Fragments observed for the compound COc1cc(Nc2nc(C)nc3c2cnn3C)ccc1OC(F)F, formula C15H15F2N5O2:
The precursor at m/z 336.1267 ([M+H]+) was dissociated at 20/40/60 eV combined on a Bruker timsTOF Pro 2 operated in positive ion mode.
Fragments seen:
mz,intensity,formula
80.037,5,
147.067,9,C7H7N4+
148.074,7,
201.101,6,
214.102,5,
225.100,5,
226.109,11,C12H12N5+
227.114,6,
254.104,6,C13H12N5O+
255.112,27,
268.120,8,C14H14N5O+
336.127,100,C15H16F2N5O2+
CCS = 178.5
